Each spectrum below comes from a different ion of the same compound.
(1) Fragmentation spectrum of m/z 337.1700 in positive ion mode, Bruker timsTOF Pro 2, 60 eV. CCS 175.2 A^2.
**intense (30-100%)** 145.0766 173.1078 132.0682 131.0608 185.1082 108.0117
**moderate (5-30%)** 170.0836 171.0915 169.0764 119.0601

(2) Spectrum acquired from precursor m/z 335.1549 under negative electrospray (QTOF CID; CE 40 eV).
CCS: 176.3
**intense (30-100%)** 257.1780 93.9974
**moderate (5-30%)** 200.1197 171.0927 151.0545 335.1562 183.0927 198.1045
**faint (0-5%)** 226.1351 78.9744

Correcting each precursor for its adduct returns 336.1627 from 337.1700 as [M+H]+, 336.1622 from 335.1549 as [M-H]-.
formula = C16H24N4O2S
fragments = from the [M-H]- precursor, 257.1780 C15H21N4-, 200.1197 C12H14N3-, 171.0927 C11H11N2-, 151.0545 C4H11N2O2S-, 93.9974 CH4NO2S-
smiles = CS(=O)(=O)NCCCN1CCCC(c2nc3ccccc3[nH]2)C1
